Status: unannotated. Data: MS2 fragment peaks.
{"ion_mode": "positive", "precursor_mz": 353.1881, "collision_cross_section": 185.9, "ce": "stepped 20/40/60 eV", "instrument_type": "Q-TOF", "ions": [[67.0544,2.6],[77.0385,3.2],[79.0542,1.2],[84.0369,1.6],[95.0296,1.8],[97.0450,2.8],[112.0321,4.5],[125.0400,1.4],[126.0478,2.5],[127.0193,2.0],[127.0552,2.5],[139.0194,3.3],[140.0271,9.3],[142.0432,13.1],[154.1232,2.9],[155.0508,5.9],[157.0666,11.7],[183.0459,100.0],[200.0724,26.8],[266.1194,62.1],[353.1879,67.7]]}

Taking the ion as [M+H]+, the neutral mass is 353.1881 - 1.0073 = 352.1808 Da.
Formula: C18H25FN2O4, +2.8 ppm, RDBE 7 (one of 48 candidates at 10 ppm).
Product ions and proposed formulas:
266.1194 C14H17FNO3+, loss of C4H9NO
200.0724 C9H11FNO3+, loss of C9H15NO
183.0459 C9H8FO3+, loss of C9H18N2O
157.0666 C8H10FO2+, loss of C10H16N2O2
142.0432 C7H7FO2+, loss of C11H19N2O2
This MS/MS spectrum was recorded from COc1cc(F)c(C(=O)NC2CCCC2N2CCC(O)C2)cc1OC, which has the formula C18H25FN2O4.
